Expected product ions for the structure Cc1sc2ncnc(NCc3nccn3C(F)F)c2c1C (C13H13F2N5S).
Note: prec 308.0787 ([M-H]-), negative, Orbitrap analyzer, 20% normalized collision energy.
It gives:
BEGIN PEAKS
106.041   3 = C5H4N3-
178.045   68 = C8H8N3S-
188.029   3
241.056   6 = C12H9N4S-
258.082   70 = C12H12N5S-
268.066   18 = C13H10N5S-
308.079   100 = C13H12F2N5S-
END PEAKS
